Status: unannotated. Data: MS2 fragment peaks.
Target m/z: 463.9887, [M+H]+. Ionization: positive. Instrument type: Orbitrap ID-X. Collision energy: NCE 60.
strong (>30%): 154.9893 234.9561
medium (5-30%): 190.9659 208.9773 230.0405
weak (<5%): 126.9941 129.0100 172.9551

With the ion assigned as [M+H]+, the free molecule has mass 463.9887 - 1.0073 = 462.9814.
My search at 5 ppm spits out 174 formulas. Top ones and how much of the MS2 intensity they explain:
C24H8Cl2FNO4 0.0 ppm, 100%
C12H7F2N7O7S2 -0.5 ppm, 100%
C17H10ClN5O5S2 +0.5 ppm, 100%
C18H5F3N3O7P -0.6 ppm, 100%
C15H9ClF6NO5P +0.7 ppm, 100%
No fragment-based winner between C15H9ClF6NO5P and C24H8Cl2FNO4; C15H9ClF6NO5P is assigned (+0.7 ppm, RDBE 9).
Going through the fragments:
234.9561 C7H5ClO5P+, loss of C8H5F6N
230.0405 C8H6F6N+, loss of C7H4ClO5P
190.9659 C6H5ClO3P+, loss of C9H5F6NO2
154.9893 C6H4O3P+, loss of C9H6ClF6NO2
126.9941 C5H4O2P+, loss of C10H6ClF6NO3
Confirmed: Clc1ccc(OP(=O)(O)O)c(C(=O)Nc2cc(C(F)(F)F)cc(C(F)(F)F)c2)c1 (C15H9ClF6NO5P).
